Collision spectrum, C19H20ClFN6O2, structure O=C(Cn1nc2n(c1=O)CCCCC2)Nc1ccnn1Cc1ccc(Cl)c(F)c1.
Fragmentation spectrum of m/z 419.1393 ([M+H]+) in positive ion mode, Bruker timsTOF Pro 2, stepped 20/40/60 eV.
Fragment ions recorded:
143.0065, 100 [C7H5ClF+]; 166.0983, 96; 419.1400, 94 [C19H21ClFN6O2+]; 96.0811, 11; 194.0932, 6 [C9H12N3O2+]; 154.0981, 5; 107.0296, 5 [C7H4F+]; 226.0551, 4 [C10H10ClFN3+]; 238.0549, 4 [C11H10ClFN3+]
